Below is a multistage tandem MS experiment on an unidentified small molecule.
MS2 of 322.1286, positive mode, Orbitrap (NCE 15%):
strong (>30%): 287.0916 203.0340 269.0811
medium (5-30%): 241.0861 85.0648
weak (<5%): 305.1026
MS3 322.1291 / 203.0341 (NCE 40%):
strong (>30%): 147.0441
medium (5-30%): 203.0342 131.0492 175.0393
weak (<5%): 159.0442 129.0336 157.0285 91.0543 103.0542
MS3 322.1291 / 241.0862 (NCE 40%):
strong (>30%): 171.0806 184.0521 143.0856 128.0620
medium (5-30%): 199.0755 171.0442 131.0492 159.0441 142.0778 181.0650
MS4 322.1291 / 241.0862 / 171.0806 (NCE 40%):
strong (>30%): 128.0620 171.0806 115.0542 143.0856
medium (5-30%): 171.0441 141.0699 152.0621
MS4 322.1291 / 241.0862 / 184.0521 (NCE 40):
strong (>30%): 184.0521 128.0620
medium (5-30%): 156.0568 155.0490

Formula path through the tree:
C16H20NO6+, minus C5H13NO2 gives C11H7O4+
C16H20NO6+, minus CH7NO3 gives C15H13O3+, minus C3H5O gives C12H8O2+
Question: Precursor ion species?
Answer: [M+NH4]+
Question: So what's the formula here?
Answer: C16H16O6
Question: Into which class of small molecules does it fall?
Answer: Phenylpropanoids and polyketides > Coumarins and derivatives > Furanocoumarins
Question: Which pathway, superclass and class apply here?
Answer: Shikimates and Phenylpropanoids > Coumarins
Question: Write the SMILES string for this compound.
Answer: c12occc1cc1ccc(=O)oc1c2OCC(O)C(C)(C)O
Question: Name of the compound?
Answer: Heraclenol
Question: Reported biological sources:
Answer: Skimmia laureola, Rhadinothamnus rudis and others
